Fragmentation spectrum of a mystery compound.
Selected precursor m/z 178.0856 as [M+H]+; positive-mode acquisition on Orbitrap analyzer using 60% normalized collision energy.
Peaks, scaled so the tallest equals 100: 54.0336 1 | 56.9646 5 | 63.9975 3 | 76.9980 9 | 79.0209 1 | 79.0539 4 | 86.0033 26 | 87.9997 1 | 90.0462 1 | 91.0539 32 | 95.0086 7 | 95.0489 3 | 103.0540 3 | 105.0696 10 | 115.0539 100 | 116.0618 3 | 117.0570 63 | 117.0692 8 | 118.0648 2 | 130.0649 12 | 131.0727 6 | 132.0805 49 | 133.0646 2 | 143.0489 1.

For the [M+H]+ case the neutral comes to 178.0856 - 1.0073 = 177.0783 Da.
Neutral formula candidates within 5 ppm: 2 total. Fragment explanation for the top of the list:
C5H12ClN5 +1.1 ppm, 0%
C10H11NO2 -3.7 ppm, 85%
Discriminating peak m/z 115.0539: C10H11NO2 explains as C9H7+; C5H12ClN5 has no candidate.
Fragment-based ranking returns C10H11NO2; error = -3.7 ppm, RDBE = 6.
Fragment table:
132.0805 C9H10N+, loss of formic acid (or H2O + CO) (CH2O2)
130.0649 C9H8N+, loss of CH4O2
117.0570 C8H7N+, loss of C2H5O2
115.0539 C9H7+, loss of CH5NO2
91.0539 C7H7+, loss of C3H5NO2; benzyl/tropylium
Parts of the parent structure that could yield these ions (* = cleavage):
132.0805 *C1(N)Cc2ccccc2C1
130.0649 *C1(N)Cc2ccccc2C1
115.0539 *C1(*)Cc2ccccc2C1
Correct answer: NC1(C(=O)O)Cc2ccccc2C1 with formula C10H11NO2
